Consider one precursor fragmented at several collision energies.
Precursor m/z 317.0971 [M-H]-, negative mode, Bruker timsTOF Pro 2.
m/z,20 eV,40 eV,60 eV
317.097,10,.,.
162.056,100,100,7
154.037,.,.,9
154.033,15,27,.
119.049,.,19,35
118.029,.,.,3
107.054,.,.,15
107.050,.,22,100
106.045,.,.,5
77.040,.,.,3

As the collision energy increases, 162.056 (C9H8NO2-) gives way to 107.050 (C7H7O-) as the dominant ion.
Write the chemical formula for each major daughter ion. 162.056 C9H8NO2-, 154.033 C7H8NOS-, 119.049 C8H7O-, 107.050 C7H7O-. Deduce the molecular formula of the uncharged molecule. C16H18N2O3S. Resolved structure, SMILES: O=C(NCCc1cccc(O)c1)c1cnc(C2CCCO2)s1.
